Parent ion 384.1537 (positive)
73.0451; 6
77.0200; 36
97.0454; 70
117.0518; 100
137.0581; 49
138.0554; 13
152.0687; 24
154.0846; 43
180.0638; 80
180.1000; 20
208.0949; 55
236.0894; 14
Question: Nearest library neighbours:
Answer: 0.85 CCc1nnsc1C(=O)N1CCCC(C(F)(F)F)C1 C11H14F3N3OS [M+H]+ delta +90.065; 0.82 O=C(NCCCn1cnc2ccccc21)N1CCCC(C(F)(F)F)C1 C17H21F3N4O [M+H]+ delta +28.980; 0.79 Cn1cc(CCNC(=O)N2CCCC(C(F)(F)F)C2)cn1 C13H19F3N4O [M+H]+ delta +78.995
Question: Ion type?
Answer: [M+H]+
Question: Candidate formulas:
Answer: C18H20F3N3O3 (+2.0 ppm), C15H25Cl2F2N5 (+2.4 ppm), C10H24F3N5O5S (+3.7 ppm), C12H21F3N7O2P (+4.6 ppm), C16H19F6N3O (+8.3 ppm); 100 CHNOPSFCl formulas within 10 ppm
Question: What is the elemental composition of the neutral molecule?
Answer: C18H20F3N3O3
Question: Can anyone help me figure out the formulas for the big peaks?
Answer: 208.0949 C9H13F3NO+, 180.0638 C7H9F3NO+, 154.0846 C6H11F3N+, 137.0581 C6H8F3+, 117.0518 C6H7F2+
Question: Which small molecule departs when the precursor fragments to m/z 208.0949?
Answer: C9H8N2O2
Question: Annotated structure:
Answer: COc1ccc(-c2noc(CCC(=O)N3CCCC(C(F)(F)F)C3)n2)cc1
Question: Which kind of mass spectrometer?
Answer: Bruker timsTOF Pro 2
Question: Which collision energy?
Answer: 60 eV
Question: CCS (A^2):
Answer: 187.2
